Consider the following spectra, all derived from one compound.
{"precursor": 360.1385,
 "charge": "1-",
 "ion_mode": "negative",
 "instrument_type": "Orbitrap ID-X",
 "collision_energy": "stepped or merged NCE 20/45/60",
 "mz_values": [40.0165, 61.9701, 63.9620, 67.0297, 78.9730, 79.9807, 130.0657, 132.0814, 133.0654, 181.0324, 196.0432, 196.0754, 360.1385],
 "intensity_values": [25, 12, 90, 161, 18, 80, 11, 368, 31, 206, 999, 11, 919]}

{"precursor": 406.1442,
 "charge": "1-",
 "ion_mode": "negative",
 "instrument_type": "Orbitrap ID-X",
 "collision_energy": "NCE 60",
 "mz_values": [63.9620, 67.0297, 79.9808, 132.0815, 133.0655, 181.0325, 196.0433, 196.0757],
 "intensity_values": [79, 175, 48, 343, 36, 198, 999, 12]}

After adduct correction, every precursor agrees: 361.1458 from 360.1385 as [M-H]-, 361.1460 from 406.1442 as [M+HCOO]-.
Formula	C18H23N3O3S
Fragments	from the [M+HCOO]- precursor, 196.0433 C9H10NO2S-, 181.0325 C9H9O2S-, 132.0815 C9H10N-, 67.0297 C3H3N2-, 63.9620 O2S-
Smiles	O=S(=O)(NC1CC(Cn2cccn2)CC1O)c1cccc(C2CC2)c1
